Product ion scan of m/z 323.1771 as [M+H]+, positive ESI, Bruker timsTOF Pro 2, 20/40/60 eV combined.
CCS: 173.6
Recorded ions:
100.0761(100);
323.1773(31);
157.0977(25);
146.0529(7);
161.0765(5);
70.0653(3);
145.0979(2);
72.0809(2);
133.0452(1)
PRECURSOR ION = C17H24FN2O3+
FRAGMENTS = 161.0765 C11H10F+, 157.0977 C7H13N2O2+, 146.0529 C10H7F+, 100.0761 C5H10NO+, 70.0653 C4H8N+
DIAGNOSTIC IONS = 100.0761 = methylene-morpholinium
FORMULA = C17H23FN2O3
RDBE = 7
GROUPS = amide; tertiary amine; benzene ring; morpholine; aryl fluoride
SMILES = c1(F)ccc(C2OCCC2CNC(=O)CN2CCOCC2)cc1
NAME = N-{[(2R,3S)-2-(4-fluorophenyl)oxolan-3-yl]methyl}-2-(morpholin-4-yl)acetamide
